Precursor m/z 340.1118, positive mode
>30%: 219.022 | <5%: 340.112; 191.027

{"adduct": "[M+H]+", "neutral_mass": "339.1041", "candidate_formulas": "C11H17N9S2 (-0.9 ppm), C18H17N3O2S (+1.1 ppm), C15H21ClF3NS (+2.9 ppm), C16H22NO3PS (-3.8 ppm); 39 CHNOPSFCl formulas within 5 ppm", "formula": "C18H17N3O2S", "fragments": "219.022 C10H7N2O2S+", "smiles": "Cc1cc(C)cc(NC(=O)CSc2ccc(-c3ccco3)nn2)c1", "instrument": "Orbitrap ID-X", "collision_energy": "NCE 15%"}
